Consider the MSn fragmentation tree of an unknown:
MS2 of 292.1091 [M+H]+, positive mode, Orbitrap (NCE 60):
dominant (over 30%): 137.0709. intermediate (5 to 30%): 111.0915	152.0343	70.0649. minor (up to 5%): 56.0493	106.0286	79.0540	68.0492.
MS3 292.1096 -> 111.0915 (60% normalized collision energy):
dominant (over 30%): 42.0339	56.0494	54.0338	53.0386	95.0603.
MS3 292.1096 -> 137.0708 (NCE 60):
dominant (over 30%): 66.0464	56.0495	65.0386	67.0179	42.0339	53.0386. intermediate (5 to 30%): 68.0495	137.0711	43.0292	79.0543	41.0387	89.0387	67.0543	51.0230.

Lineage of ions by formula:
C14H15FN3O3+ -(C8H4FNO3)-> C6H11N2+
C14H15FN3O3+ -(C7H6FNO2)-> C7H9N2O+
Write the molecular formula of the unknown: C14H14FN3O3. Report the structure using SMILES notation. c1(F)ccc(NC(=O)c2c(C)nn(C)c2C)cc1C(=O)O.
